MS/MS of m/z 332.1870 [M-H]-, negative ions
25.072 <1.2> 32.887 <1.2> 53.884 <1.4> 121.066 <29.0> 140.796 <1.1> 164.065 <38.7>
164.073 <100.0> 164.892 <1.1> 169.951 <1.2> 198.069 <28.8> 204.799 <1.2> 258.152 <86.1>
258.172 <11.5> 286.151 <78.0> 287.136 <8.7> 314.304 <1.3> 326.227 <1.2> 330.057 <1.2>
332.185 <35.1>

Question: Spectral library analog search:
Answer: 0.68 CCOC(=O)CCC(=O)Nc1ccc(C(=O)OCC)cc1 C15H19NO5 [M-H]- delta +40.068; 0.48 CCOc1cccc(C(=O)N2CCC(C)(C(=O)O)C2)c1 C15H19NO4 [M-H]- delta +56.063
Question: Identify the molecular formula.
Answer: C19H27NO4
Question: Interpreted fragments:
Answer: 258.152 C16H20NO2-; 198.069 C13H10O2-; 164.073 C9H10NO2-; 121.066 C8H9O-
Question: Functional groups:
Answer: amide, phenol, alcohol, benzene ring, piperidine
Question: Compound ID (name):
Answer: 3-ethoxy-7-(4-ethyl-2-hydroxybenzoyl)-7-azaspiro[3.5]nonan-1-ol
Question: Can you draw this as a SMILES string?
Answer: CCOC1CC(O)C12CCN(C(=O)c1ccc(CC)cc1O)CC2
Question: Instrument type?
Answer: Bruker timsTOF Pro 2
Question: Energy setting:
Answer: 20/40/60 eV combined
Question: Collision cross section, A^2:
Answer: 195.8
